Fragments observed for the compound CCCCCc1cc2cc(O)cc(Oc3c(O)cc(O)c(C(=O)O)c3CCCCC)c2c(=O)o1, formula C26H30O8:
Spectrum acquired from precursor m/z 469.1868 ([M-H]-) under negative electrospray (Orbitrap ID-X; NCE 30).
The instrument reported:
451.1736	1.00
425.1944	0.23
247.0964	0.18
407.1841	0.15
381.2047	0.10
246.0884	0.08
469.1842	0.06
383.1838	0.05
